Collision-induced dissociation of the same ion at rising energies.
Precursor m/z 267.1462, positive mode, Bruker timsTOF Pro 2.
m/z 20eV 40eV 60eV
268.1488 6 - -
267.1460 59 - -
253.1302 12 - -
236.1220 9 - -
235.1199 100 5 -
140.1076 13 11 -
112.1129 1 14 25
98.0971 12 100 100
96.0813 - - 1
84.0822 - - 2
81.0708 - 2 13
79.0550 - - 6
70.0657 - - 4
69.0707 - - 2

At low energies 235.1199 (C11H15N4O2+) dominates the spectrum; 98.0971 (C6H12N+) does so at high energies.
Adduct: [M+H]+
Fragments: 253.1302 C11H17N4O3+, 235.1199 C11H15N4O2+, 140.1076 C8H14NO+, 112.1129 C7H14N+, 98.0971 C6H12N+, 81.0708 C6H9+
Formula: C12H18N4O3
Smiles: COC(=O)c1ncn(CC(=O)N2CCCCCC2)n1
